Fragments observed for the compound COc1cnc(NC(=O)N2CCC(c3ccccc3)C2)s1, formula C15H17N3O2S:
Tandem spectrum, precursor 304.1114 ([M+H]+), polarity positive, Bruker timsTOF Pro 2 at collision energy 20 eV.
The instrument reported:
big peaks, > 30 %: m/z 304.112 [C15H18N3O2S+], 148.113 [C10H14N+], 157.008 [C5H5N2O2S+], 131.087 [C10H11+]
mid-size peaks, 5–30 %: m/z 174.093 [C11H12NO+]
small peaks, ≤ 5 %: m/z 105.034
